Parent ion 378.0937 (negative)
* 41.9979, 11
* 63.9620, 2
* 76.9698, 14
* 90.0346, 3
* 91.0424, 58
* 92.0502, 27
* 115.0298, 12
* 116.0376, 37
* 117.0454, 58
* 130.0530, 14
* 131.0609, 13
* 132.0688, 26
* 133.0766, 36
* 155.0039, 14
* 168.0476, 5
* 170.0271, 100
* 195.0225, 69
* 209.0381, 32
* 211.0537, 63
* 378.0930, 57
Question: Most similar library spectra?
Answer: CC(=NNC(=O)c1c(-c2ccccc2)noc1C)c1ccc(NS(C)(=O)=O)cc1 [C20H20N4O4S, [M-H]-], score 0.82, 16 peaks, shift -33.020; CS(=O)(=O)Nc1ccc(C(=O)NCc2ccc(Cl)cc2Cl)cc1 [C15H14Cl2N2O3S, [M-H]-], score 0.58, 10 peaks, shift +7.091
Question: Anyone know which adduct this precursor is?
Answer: [M-H]-
Question: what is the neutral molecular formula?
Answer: C17H21N3O3S2
Question: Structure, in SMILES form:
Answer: CCCc1cc(C(=O)NN=C(C)c2ccc(NS(C)(=O)=O)cc2)cs1
Question: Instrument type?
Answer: Orbitrap ID-X, MSn scans merged into one pseudo-MS2
Question: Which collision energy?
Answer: merged NCE 20/40/45/60
